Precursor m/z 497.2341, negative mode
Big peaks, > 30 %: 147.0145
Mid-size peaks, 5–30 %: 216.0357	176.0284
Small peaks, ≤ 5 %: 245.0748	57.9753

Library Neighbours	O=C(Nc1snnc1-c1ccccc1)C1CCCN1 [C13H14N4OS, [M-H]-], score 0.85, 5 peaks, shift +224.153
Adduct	[M-H]-
Neutral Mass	498.2413
Formula	C25H34N6O3S
Smiles	C1(C(NC(=O)C(C)NC)C(=O)N2CCCC2C(=O)Nc2snnc2-c2ccccc2)CCCCC1
Instrument	Orbitrap ID-X
Collision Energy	60% (normalized)
